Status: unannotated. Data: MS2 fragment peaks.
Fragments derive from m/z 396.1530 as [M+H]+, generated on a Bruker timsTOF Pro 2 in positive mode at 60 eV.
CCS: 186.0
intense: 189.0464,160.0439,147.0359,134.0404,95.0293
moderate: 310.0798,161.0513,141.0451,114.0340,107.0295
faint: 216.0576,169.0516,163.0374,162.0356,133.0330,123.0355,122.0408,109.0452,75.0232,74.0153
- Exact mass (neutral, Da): 395.1445
- Write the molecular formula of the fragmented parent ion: C22H20F2N3O2+
- Fragment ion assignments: 189.0464 C10H6FN2O+, 134.0404 C8H5FN+, 95.0293 C6H4F+
- Formula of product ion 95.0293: C6H4F+
- Name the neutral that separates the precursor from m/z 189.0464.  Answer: C12H14FNO
- Molecular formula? C22H19F2N3O2
- What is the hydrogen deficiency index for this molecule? 14
- Predicted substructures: amide; benzene ring; aryl fluoride
- Report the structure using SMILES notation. c1cc(-n2ccc(=O)c(C(=O)N(c3ccc(F)cc3)C3CCCC3)n2)ccc1F
- Proposed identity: N-cyclopentyl-N,1-bis(4-fluorophenyl)-4-oxo-1,4-dihydropyridazine-3-carboxamide
